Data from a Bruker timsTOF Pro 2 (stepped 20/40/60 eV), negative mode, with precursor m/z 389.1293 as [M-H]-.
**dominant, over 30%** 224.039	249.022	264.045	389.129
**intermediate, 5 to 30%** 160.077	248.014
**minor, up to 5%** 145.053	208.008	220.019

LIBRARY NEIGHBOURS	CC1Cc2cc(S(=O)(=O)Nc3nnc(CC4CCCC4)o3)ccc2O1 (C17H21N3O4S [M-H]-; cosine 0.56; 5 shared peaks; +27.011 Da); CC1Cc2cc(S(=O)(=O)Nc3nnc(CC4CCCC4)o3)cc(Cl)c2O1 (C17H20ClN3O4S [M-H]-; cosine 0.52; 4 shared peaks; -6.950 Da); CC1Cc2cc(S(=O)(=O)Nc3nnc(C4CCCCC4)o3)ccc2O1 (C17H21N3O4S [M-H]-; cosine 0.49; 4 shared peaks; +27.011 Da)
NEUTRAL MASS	390.1362
FORMULA	C18H22N4O4S
PRECURSOR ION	C18H21N4O4S-
SMILES	C1CCC(Cc2nnc(NS(=O)(=O)c3ccc4c(c3)C(C)(C)C(=O)N4)o2)C1
